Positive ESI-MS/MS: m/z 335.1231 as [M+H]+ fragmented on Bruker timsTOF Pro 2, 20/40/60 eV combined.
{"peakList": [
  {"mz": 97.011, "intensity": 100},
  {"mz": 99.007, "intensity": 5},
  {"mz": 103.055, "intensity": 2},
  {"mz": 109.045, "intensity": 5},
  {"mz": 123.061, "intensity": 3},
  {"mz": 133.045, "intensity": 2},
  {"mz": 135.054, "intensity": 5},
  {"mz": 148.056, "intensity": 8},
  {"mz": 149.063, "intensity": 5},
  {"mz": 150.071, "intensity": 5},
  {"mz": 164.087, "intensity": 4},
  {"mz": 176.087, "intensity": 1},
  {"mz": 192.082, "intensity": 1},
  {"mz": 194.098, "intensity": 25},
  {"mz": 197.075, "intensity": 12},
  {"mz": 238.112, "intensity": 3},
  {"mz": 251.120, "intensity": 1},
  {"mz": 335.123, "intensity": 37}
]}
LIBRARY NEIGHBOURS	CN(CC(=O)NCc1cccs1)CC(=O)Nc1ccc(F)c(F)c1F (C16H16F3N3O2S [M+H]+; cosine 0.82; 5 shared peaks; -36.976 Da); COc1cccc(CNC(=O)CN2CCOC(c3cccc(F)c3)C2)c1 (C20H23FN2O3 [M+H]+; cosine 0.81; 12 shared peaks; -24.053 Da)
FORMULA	C17H19FN2O2S
FRAGMENTS	197.075 C9H13N2OS+; 194.098 C11H13FNO+; 148.056 C9H7FN+; 109.045 C7H6F+; 97.011 C5H5S+
NAME	2-[2-(4-fluorophenyl)morpholin-4-yl]-N-[(thiophen-2-yl)methyl]acetamide
SMILES	O=C(CN1CCOC(c2ccc(F)cc2)C1)NCc1cccs1
